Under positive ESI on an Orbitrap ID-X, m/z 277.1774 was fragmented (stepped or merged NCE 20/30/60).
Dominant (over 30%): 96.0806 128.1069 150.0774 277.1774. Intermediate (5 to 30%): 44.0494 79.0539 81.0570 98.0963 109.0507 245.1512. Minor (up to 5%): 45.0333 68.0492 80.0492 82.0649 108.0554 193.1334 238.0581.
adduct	[M+H]+
neutral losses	CH4O (methanol) to 245.1512
formula	C13H20N6O
smiles	COCC1(CNc2cc(C)nc3ncnn23)CCCN1
